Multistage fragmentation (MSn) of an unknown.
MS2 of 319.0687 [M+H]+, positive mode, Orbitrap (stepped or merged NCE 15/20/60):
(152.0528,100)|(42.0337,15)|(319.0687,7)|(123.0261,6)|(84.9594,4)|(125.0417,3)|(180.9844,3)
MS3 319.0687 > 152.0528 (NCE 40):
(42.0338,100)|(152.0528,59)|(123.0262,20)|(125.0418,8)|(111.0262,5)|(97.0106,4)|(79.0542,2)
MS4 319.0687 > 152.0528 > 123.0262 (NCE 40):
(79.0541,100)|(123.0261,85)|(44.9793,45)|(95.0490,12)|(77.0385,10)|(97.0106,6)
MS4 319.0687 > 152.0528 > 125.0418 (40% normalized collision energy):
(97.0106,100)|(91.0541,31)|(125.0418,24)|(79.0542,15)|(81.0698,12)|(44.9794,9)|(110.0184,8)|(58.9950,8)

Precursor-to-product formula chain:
C14H15N4OS2+ -(C6H5N3OS)-> C8H10NS+ -(CH3N)-> C7H7S+
C14H15N4OS2+ -(C6H5N3OS)-> C8H10NS+ -(CHN)-> C7H9S+
1. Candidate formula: C14H14N4OS2
2. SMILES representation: Cc1cc(=O)n2nc(CN3CCc4sccc4C3)sc2n1
